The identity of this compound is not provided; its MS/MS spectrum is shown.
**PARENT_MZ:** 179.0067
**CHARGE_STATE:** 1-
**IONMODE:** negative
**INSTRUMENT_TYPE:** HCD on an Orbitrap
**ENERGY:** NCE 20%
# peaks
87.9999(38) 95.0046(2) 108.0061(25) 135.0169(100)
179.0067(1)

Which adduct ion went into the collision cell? [M-H]-. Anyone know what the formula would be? C5H3F3N2O2. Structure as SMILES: C(=O)(O)c1[nH]ncc1C(F)(F)F.
